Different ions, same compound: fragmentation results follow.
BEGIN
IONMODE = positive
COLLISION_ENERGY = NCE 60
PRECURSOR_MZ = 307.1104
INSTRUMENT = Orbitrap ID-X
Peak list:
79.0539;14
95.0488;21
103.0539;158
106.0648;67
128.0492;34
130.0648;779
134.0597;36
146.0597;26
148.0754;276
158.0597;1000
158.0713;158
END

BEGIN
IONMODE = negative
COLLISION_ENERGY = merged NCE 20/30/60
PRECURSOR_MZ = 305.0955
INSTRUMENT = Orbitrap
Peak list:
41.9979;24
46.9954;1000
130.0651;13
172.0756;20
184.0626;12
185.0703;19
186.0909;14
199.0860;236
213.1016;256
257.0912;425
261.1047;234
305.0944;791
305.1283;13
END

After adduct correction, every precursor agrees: 306.1031 from 307.1104 as [M+H]+, 306.1028 from 305.0955 as [M-H]-.
formula	C15H18N2O3S
fragments	from the [M+H]+ precursor, 158.0597 C10H8NO+; 130.0648 C9H8N+; 128.0492 C9H6N+
class	Organic acids and derivatives > Carboxylic acids and derivatives
smiles	CSCCC(NC(=O)c1ccc2ccn(C)c2c1)C(=O)O
name	EiM08-36790
